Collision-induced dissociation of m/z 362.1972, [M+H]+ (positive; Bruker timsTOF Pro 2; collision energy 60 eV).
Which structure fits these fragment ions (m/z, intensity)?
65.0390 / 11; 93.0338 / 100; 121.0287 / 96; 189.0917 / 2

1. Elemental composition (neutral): C20H27NO5
2. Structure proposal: O=C(O)CCN(C(=O)c1cccc(OC2CCCC2)c1)C1CCOCC1
3. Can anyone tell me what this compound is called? 3-{1-[3-(cyclopentyloxy)phenyl]-N-(oxan-4-yl)formamido}propanoic acid
